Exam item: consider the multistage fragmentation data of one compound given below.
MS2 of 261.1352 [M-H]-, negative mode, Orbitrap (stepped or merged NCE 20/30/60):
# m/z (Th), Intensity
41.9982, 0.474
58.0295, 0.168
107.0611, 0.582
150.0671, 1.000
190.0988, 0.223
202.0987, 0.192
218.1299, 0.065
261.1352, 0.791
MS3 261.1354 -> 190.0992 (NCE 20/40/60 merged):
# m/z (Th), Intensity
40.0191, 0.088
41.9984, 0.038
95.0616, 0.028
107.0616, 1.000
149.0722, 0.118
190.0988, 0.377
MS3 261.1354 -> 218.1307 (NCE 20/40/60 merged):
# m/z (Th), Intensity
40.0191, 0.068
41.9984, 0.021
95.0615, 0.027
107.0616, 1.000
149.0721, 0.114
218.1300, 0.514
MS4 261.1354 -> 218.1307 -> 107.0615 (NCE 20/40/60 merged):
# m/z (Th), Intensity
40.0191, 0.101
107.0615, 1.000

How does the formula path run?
C13H17N4O2- -(C3H5NO)-> C10H12N3O-
C13H17N4O2- -(CHNO)-> C12H16N3O- -(C6H9NO)-> C6H7N2-
FORMULA	C13H18N4O2
SMILES	Cc1ncc(C(=O)NC2(CC(N)=O)CCC2)c(C)n1
